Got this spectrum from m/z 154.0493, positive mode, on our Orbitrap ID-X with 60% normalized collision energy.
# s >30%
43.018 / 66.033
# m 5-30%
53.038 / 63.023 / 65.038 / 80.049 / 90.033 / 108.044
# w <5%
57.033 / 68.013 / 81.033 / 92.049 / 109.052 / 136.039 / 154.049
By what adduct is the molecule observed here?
[M+H]+
What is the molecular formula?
C7H7NO3
Precursor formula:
C7H8NO3+
Label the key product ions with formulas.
108.044 C6H6NO+; 80.049 C5H6N+; 66.033 C4H4N+
Compute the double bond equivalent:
5
Superclass/class:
Organoheterocyclic compounds / Pyridines and derivatives
Annotated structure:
Cc1cc(C(=O)O)cc(=O)[nH]1
